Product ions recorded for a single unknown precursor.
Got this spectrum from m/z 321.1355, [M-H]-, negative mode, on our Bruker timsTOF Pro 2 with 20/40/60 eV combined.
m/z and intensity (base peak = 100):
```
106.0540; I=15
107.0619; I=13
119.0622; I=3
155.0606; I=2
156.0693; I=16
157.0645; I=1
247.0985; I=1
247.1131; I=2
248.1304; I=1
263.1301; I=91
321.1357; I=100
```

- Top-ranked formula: C18H18N4O2
- What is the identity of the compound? 2-hydroxy-N-[3-({[4-(1H-imidazol-1-yl)phenyl]methyl}amino)phenyl]acetamide
- What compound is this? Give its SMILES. O=C(CO)Nc1cccc(NCc2ccc(-n3ccnc3)cc2)c1
